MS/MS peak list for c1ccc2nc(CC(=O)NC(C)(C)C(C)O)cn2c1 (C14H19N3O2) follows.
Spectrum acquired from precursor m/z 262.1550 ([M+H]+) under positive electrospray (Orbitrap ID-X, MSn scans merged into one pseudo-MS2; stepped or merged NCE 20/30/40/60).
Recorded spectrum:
m/z 131.060, Int. 100
m/z 244.145, Int. 60
m/z 158.071, Int. 46
m/z 177.066, Int. 23
m/z 262.155, Int. 20
m/z 176.082, Int. 19
m/z 105.045, Int. 14
m/z 96.044, Int. 9
m/z 69.070, Int. 8
m/z 159.055, Int. 8
m/z 87.080, Int. 6
m/z 86.096, Int. 4
m/z 45.033, Int. 3
m/z 78.034, Int. 3
m/z 51.023, Int. 2
